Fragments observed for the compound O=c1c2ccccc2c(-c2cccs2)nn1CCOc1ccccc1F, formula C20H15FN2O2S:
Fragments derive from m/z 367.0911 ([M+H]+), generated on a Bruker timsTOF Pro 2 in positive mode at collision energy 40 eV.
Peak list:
**Large [30-100%]** 255.059 [C14H11N2OS+] / 238.033 / 222.079 / 130.030
**Medium [5-30%]** 240.035 [C13H8N2OS+] / 239.030 / 228.047 / 221.072 / 214.033 / 211.087 / 210.038 / 194.084 / 193.077 / 181.053 / 153.058 / 102.035
**Small [0-5%]** 229.046 / 211.032 [C12H7N2S+] / 195.069 / 185.040
